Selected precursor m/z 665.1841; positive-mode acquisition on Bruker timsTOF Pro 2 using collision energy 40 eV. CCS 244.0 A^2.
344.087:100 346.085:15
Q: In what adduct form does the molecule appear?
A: [2M+Na]+
Q: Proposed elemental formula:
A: C15H19N3OS2
Q: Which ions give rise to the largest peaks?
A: 344.087 C15H19N3NaOS2+
